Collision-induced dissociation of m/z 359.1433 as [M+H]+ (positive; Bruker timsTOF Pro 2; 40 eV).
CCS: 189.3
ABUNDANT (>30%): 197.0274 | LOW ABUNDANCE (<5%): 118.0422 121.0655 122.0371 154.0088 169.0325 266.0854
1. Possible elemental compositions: C14H17F3N6O2 (-1.4 ppm), C19H22N2O3S (+2.5 ppm), C9H23FN8O2S2 (-2.6 ppm), C12H27N2O6PS (+9.2 ppm); 89 CHNOPSFCl formulas within 10 ppm
2. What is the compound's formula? C19H22N2O3S
3. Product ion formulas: 197.0274 C9H9O3S+
4. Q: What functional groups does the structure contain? amide; sulfone; aniline nitrogen; benzene ring; pyrrolidine
5. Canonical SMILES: Cc1ccc(C(=O)N2CCC(Nc3ccccc3)C2)cc1S(C)(=O)=O
